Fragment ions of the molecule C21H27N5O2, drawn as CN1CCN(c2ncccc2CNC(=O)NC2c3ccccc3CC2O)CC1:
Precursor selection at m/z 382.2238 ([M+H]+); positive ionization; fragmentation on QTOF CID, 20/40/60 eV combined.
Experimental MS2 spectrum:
<peaks>
(82.0656,85) <C5H8N+>
(92.0500,82) <C6H6N+>
(98.0842,46) <C5H10N2+>
(109.0765,62) <C6H9N2+>
(121.0765,137) <C7H9N2+>
(133.0760,630) <C8H9N2+>
(147.0916,36) <C9H11N2+>
(159.0919,48) <C10H11N2+>
(175.1106,30)
(176.0821,239) <C9H10N3O+>
(178.1341,91) <C10H16N3+>
(190.1342,130) <C11H16N3+>
(233.1401,1000) <C12H17N4O+>
(382.2239,268) <C21H28N5O2+>
</peaks>
Ion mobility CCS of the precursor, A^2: 192.2
